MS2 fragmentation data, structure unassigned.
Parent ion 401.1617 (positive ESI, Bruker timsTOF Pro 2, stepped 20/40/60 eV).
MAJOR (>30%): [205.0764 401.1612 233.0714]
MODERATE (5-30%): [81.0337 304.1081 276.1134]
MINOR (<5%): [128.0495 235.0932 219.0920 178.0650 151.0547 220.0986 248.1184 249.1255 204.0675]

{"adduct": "[M+H]+", "formula": "C23H20N4O3", "groups": "amide, benzene ring, pyridine, furan", "smiles": "CN(CC(=O)NCc1ccco1)C(=O)c1cc(-c2cccnc2)nc2ccccc12", "name": "N-[(furan-2-yl)methyl]-2-{N-methyl-1-[2-(pyridin-3-yl)quinolin-4-yl]formamido}acetamide"}
